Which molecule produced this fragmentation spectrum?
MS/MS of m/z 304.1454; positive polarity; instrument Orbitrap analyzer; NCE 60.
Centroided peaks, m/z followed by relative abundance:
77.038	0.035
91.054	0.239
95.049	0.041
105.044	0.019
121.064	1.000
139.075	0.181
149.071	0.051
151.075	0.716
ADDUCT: [M+H]+
NEUTRAL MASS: 303.1383
PRECURSOR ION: C16H19FN3O2+
FRAGMENTS: 151.075 C9H11O2+, 139.075 C8H11O2+, 121.064 C8H9O+, 95.049 C6H7O+, 91.054 C7H7+, 77.038 C6H5+
DIAGNOSTIC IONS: 121.064 = methoxybenzyl; 91.054 = benzyl/tropylium; 77.038 = phenyl
FORMULA: C16H18FN3O2
GROUPS: methoxy, aniline nitrogen, benzene ring, pyrimidine, aryl fluoride
SMILES: c1(CNc2ncnc(C3CC3)c2F)ccc(OC)cc1OC
